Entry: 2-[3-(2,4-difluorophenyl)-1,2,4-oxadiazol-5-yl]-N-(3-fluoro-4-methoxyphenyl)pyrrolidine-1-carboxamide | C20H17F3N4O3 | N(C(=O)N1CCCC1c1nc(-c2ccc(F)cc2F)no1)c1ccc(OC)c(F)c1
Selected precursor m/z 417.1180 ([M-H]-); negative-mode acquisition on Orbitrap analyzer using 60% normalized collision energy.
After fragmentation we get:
# ABUNDANT (> 30 %)
41.9980 [CNO-]
# LESS ABUNDANT (5–30 %)
111.0557 [C5H7N2O-], 136.0197, 152.0144, 220.0444
# LOW ABUNDANCE (≤ 5 %)
93.0452 [C5H5N2-], 118.0092 [C7HFN-], 138.0154
